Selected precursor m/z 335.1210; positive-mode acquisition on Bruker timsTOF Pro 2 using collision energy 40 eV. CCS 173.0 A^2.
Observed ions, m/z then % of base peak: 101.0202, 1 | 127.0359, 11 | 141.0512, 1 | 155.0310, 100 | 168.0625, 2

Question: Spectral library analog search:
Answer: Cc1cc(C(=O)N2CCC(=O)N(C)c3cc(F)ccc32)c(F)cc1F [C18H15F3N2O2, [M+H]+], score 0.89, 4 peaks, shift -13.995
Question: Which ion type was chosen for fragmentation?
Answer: [M+H]+
Question: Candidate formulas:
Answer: C17H16F2N2O3 (+2.5 ppm), C15H21F2O4P (-2.5 ppm), C22H19ClO (+3.8 ppm), C11H25Cl2FN4S (-7.1 ppm), C16H24ClFO2S (-9.7 ppm); 76 CHNOPSFCl formulas within 10 ppm
Question: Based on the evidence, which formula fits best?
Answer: C17H16F2N2O3
Question: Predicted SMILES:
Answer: COC(=O)CN(C(=O)c1cc(C)c(F)cc1F)c1cccc(C)n1
